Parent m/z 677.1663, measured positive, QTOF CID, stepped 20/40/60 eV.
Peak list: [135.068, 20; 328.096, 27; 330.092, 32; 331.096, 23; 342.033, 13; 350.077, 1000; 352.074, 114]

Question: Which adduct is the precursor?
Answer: [2M+Na]+
Question: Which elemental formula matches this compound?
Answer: C15H18ClNO5
